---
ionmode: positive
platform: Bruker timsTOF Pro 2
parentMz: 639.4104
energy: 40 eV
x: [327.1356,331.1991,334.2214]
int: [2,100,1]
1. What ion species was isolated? [2M+Na]+
2. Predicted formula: C17H28N2O3
3. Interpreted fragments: 331.1991 C17H28N2NaO3+
